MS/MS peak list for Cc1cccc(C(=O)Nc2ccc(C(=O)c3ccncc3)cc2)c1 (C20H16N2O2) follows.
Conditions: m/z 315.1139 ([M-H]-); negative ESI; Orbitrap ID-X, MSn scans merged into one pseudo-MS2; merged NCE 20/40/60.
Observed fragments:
Mz 41.9982 Int 13.9
Mz 92.0268 Int 6.5
Mz 195.0562 Int 8.5
Mz 198.0558 Int 44.0
Mz 221.0355 Int 6.4
Mz 222.0434 Int 9.3
Mz 223.0511 Int 22.9
Mz 315.1137 Int 100.0
